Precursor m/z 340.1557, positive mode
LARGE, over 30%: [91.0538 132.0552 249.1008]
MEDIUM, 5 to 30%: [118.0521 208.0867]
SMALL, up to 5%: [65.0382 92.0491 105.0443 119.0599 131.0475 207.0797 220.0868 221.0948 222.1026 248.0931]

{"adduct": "[M+H]+", "candidate_formulas": "C21H17N5 (+0.1 ppm), C13H21N7O2S (+2.0 ppm), C14H23F2NO6 (-2.7 ppm), C18H18FN5O (-3.3 ppm), C20H21NO4 (+4.0 ppm); 21 CHNOPSFCl formulas within 5 ppm", "formula": "C21H17N5", "diagnostic_ions": "91.0538 = benzyl/tropylium", "smiles": "c1ccc(Cn2c3ccccc3n3c(Nc4ccccc4)nnc23)cc1", "instrument": "Orbitrap ID-X", "collision_energy": "NCE 60"}
